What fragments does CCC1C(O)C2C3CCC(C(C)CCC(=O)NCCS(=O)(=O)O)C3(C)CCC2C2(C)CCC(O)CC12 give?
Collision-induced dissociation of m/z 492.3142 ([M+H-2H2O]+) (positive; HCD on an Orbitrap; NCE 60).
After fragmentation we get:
126.0214 100
81.0694 58
95.0851 58
107.0851 45
147.1164 44
121.1007 43
133.1007 38
93.0694 37
